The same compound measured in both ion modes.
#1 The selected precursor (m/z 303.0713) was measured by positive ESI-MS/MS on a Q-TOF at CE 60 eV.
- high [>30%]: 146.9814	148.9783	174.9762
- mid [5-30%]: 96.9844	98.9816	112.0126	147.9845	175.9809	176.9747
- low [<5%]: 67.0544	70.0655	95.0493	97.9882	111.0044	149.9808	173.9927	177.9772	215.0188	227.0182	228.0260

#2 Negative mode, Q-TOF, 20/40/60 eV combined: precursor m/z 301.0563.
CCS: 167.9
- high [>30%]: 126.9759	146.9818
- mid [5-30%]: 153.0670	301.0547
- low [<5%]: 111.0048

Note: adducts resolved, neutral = 302.0640 from 303.0713 as [M+H]+; 302.0636 from 301.0563 as [M-H]-.
FORMULA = C13H13ClF2N2O2
FRAGMENTS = from the [M+H]+ precursor, 174.9762 C7H2ClF2O+; 146.9814 C6H2ClF2+; 112.0126 C6H2F2+
SMILES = O=C1CCCC(CNC(=O)c2cc(F)c(Cl)cc2F)N1
